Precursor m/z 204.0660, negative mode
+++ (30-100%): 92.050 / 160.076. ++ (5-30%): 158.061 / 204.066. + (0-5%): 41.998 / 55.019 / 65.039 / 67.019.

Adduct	[M-H]-
Formula	C11H11NO3
Diagnostic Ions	41.998 = cyanate
Groups	carboxylic acid; amide; benzene ring
Smiles	O=C(O)C1(C(=O)Nc2ccccc2)CC1
Instrument	Orbitrap ID-X, MSn scans merged into one pseudo-MS2
Collision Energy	NCE 15/20/30/40/60 merged
